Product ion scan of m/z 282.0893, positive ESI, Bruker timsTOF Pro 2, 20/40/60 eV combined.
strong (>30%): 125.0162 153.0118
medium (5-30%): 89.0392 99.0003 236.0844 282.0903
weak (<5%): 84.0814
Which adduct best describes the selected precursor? [M+H]+
What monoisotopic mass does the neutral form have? 281.0819
Ion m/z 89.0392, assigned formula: C7H5+
Chemical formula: C14H16ClNO3
Anyone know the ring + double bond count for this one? 7
Functional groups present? carboxylic acid; amide; benzene ring; pyrrolidine; aryl chloride
Molecular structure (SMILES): Cc1ccc(C(=O)N2CCC(C)(C(=O)O)C2)cc1Cl
